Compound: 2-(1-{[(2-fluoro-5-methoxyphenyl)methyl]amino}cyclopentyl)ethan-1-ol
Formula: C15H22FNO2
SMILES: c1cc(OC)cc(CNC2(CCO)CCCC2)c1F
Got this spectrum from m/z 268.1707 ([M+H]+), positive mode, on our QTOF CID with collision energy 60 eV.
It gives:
65.039=5, 67.054=14, 77.039=6, 79.055=2, 80.062=2, 83.029=43, 89.039=5, 91.054=21, 93.070=7, 95.030=8, 95.086=16, 96.037=45, 109.045=100, 124.032=10, 139.056=55
CCS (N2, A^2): 160.9
